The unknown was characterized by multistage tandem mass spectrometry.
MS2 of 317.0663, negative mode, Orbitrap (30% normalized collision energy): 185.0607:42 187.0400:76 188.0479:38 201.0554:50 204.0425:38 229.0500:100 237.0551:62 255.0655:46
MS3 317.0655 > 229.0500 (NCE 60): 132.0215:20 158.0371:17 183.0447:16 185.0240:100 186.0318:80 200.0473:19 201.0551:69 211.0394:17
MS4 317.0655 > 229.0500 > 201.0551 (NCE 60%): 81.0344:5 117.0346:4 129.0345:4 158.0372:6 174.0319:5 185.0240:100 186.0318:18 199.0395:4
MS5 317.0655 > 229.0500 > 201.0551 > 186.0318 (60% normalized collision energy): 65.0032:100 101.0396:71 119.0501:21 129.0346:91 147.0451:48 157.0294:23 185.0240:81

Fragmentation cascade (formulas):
C16H13O7- -(C3H4O3)-> C13H9O4- -(CO)-> C12H9O3- -(CH3)-> C11H6O3-
Adduct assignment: [M-H]-
Formula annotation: C16H14O7
Biosynthetic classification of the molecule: Polyketides / Naphthalenes
Structure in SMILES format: C(C(=O)O)C1CC23OC2(C(=O)c2c(O)cccc2C3=O)C(C)O1
What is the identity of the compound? Nanaomycin E
Organism(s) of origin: Streptomyces rosa, Streptomyces hebeiensis
